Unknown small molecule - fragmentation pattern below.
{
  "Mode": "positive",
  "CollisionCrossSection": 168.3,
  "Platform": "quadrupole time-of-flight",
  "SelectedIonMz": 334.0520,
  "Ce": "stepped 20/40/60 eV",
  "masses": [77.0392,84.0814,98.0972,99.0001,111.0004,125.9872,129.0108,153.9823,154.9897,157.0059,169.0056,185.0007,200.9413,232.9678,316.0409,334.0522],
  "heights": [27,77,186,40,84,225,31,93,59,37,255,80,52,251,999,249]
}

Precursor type [M+H]+; M(neutral) = 334.0520 - 1.0073 = 333.0447 Da.
Mass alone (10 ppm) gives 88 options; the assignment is C13H16ClNO5S, error +2.9 ppm, RDBE 6.
Fragment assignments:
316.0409 C13H15ClNO4S+, loss of water (H2O)
232.9678 C8H6ClO4S+, loss of C5H11NO
200.9413 C7H2ClO3S+, loss of C6H15NO2
185.0007 C8H6ClO3+, loss of C5H11NO2S
169.0056 C8H6ClO2+, loss of C5H11NO3S
157.0059 C7H6ClO2+, loss of C6H11NO3S
154.9897 C7H4ClO2+, loss of C6H13NO3S
111.0004 C6H4Cl+, loss of C7H13NO5S
84.0814 C5H10N+, loss of C8H7ClO5S
These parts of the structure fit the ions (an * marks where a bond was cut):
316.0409 *C(=O)c1cc(Cl)cc(S(=O)(=O)N2CCC(C)C2)c1OC
232.9678 *C(=O)c1cc(Cl)cc(S(*)(=O)=O)c1OC
200.9413 *c1cc(Cl)cc(S(*)(=O)=O)c1OC
185.0007 *c1cc(Cl)cc(C(=O)O)c1OC
The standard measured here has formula C13H16ClNO5S and structure COc1c(C(=O)O)cc(Cl)cc1S(=O)(=O)N1CCC(C)C1.
